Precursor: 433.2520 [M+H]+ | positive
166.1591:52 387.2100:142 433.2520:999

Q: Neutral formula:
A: C24H36N2O3S
Q: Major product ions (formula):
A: 387.2100 C22H31N2O2S+; 166.1591 C11H20N+
Q: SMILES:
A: CCOC(=O)c1c(NC(=O)CN2CC3(C)CC2CC(C)(C)C3)sc2c1CCC(C)C2
Q: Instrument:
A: Orbitrap ID-X
Q: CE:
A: NCE 15%
